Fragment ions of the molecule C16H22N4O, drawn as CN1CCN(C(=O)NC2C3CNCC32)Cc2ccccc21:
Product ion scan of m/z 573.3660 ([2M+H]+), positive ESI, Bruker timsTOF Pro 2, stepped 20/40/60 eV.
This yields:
dominant, >30% at m/z 287.1875 [C16H23N4O+] / 189.1032 [C11H13N2O+] / 163.1239 [C10H15N2+].
intermediate, 5-30% at m/z 175.1237 [C11H15N2+] / 146.0972 [C10H12N+] / 125.0720 [C6H9N2O+].
minor, <5% at m/z 573.3661 / 258.1605 [C15H20N3O+] / 134.0976 [C9H12N+] / 120.0818 [C8H10N+].
